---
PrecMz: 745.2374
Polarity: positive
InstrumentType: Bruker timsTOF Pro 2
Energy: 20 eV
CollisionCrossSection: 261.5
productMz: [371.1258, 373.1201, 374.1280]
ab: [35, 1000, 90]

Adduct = [2M+H]+
Formula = C19H20N2O4S
Rdbe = 11
